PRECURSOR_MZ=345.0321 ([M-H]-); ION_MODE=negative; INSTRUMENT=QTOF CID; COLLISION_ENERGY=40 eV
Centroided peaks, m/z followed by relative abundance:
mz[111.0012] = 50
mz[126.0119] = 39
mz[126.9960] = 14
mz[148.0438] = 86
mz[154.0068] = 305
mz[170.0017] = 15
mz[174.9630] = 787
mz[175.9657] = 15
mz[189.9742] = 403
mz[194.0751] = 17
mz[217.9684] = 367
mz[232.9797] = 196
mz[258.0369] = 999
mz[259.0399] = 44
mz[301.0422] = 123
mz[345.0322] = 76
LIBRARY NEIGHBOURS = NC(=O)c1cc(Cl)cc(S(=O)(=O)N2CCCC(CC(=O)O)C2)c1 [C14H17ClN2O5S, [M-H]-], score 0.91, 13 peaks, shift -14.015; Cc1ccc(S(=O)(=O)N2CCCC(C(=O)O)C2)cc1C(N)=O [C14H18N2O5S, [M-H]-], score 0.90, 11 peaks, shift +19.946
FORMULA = C13H15ClN2O5S
SMILES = c1c(Cl)cc(S(=O)(=O)N2CCC(C(=O)O)CC2)cc1C(N)=O
